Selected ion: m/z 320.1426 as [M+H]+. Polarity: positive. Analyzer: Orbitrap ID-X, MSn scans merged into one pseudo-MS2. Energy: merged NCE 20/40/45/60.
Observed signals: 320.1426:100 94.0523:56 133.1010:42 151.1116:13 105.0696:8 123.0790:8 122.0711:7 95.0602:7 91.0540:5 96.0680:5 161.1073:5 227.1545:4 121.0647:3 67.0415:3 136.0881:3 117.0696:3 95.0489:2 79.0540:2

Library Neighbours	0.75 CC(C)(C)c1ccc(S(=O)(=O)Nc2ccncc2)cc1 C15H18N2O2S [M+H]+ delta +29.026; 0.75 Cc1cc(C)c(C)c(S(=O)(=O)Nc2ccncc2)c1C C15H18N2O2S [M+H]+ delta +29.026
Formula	C16H21N3O2S
Fragments	133.1010 C10H13+, 123.0790 C6H9N3+, 94.0523 C5H6N2+
Smiles	Cc1cc(C)c(C)c(S(=O)(=O)N2CCc3nc[nH]c3C2)c1C
Name	5-(2,3,5,6-TETRAMETHYLBENZENESULFONYL)-1H,4H,5H,6H,7H-IMIDAZO[4,5-C]PYRIDINE
